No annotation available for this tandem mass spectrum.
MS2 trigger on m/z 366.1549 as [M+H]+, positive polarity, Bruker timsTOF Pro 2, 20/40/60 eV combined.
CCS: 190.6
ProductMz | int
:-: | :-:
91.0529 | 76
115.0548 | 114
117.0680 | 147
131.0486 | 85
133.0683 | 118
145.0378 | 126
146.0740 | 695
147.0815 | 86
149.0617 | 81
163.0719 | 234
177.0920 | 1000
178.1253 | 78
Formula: C19H19N5O3
Smiles: COc1cc2c(cc1OC)CN(C(=O)c1ccccc1-n1cnnn1)CC2
